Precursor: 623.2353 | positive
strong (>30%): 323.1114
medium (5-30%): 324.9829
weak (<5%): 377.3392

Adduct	[2M+Na]+
Formula	C15H16N4O3
Fragments	323.1114 C15H16N4NaO3+
Instrument	Bruker timsTOF Pro 2
Collision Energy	20 eV
Ccs	259.6
